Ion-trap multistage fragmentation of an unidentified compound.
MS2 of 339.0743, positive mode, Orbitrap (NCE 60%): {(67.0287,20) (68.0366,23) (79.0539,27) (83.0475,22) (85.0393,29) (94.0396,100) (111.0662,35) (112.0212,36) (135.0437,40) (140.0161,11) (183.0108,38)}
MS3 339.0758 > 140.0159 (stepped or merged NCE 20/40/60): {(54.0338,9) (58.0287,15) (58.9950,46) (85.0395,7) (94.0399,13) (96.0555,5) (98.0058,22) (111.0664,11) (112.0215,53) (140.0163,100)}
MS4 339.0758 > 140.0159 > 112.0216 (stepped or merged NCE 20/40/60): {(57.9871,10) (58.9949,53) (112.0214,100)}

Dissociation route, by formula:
C13H15N4O5S+ -(C7H9N3O4)-> C6H6NOS+ -(CO)-> C5H6NS+
1. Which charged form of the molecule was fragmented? [M+H]+
2. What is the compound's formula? C13H14N4O5S
3. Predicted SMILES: Cc1cc(S(=O)(=O)Nc2cnn(CC(N)=O)c2)ccc1C(=O)O
